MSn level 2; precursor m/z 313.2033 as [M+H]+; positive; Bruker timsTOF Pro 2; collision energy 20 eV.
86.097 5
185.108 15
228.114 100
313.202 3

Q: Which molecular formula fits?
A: C18H24N4O
Q: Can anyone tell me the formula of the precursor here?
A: C18H25N4O+
Q: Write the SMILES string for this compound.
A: Cc1cc(C)n(-c2ccccc2CNC(=O)N(C)C2CCC2)n1
